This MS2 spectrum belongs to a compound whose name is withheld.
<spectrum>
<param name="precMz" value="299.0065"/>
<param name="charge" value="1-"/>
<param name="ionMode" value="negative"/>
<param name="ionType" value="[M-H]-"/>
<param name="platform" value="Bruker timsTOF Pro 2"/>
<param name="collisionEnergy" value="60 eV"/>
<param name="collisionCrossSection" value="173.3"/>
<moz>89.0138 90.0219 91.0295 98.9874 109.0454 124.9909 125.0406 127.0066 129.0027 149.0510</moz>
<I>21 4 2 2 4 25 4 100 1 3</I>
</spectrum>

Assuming [M-H]-, what neutral mass results? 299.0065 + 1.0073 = 300.0138 Da.
Accurate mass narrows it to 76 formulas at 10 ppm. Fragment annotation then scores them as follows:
C12H10ClFN2O2S +0.7 ppm, 100%
C11H10FN2O3PS +1.3 ppm, 100%
C9H8ClF3N2O4 +4.4 ppm, 100%
C10H9FN4O2S2 -4.4 ppm, 100%
C8H8F3N2O5P +4.9 ppm, 100%
Fragment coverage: C12H10ClFN2O2S equals C9H8ClF3N2O4. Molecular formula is C12H10ClFN2O2S (+0.7 ppm, RDBE 8).
What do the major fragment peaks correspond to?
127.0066 C5H4ClN2-, loss of C7H5FO2S
124.9909 C5H2ClN2-, loss of C7H7FO2S
109.0454 C7H6F-, loss of C5H3ClN2O2S
90.0219 C5H2N2-, loss of C7H7ClFO2S
89.0138 C5HN2-, loss of C7H8ClFO2S
Here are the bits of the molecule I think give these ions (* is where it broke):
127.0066 *Nc1ccc(Cl)cn1
124.9909 *Nc1ccc(Cl)cn1
109.0454 *c1ccc(F)c(C)c1
90.0219 *Nc1ccc(*)cn1
Verdict: n1cc(Cl)ccc1NS(=O)(=O)c1ccc(F)c(C)c1 (formula C12H10ClFN2O2S).
